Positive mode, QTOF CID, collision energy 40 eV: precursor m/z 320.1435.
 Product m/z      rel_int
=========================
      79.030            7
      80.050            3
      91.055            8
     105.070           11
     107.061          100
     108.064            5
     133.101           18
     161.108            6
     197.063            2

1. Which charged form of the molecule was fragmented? [M+H]+
2. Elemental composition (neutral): C16H21N3O2S
3. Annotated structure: CC(C)(C)c1ccc(S(=O)(=O)NC(C)c2cnccn2)cc1
